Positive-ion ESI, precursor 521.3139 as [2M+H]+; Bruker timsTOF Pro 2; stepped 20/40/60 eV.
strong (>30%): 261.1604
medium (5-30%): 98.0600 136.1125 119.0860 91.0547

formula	C15H20N2O2
fragments	261.1604 C15H21N2O2+; 136.1125 C9H14N+; 119.0860 C9H11+; 98.0600 C5H8NO+; 91.0547 C7H7+
smiles	c1cccc(C(C)CNC(=O)C2CCCC(=O)N2)c1
